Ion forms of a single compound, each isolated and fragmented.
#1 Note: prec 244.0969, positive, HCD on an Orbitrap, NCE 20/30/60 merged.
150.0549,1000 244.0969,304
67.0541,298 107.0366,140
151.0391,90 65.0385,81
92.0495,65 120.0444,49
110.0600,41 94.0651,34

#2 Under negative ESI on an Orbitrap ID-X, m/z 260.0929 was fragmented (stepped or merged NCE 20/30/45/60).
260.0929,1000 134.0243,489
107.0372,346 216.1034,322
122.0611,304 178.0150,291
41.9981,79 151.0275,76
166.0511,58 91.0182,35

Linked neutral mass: 261.1002 from 244.0969 as [M+H-H2O]+; 261.1002 from 260.0929 as [M-H]-
Formula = C14H15NO4
Fragments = from the [M+H-H2O]+ precursor, 151.0391 C8H7O3+; 150.0549 C8H8NO2+; 107.0366 C6H5NO+; 67.0541 C5H7+; 65.0385 C5H5+
Smiles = COc1cc(NC(=O)C2CC=CC2)ccc1C(=O)O
Name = 4-(cyclopent-3-ene-1-amido)-2-methoxybenzoic acid
